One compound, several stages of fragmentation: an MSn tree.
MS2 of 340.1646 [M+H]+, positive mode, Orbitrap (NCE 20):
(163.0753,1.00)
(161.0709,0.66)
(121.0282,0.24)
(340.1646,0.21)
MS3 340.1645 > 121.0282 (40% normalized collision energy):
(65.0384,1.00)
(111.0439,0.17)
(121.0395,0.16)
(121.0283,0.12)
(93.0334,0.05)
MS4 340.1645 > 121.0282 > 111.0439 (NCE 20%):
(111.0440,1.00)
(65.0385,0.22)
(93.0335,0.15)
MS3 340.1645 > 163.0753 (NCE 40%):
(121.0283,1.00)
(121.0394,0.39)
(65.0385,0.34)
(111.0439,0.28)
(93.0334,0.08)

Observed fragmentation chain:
C19H22N3O3+ -(C12H17N3O)-> C7H5O2+
C19H22N3O3+ -(C9H11N3O)-> C10H11O2+
Q: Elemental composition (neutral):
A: C19H21N3O3
Q: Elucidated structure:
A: CC(C)Oc1ccc(C(=O)NCc2cc(-c3ccco3)n(C)n2)cc1
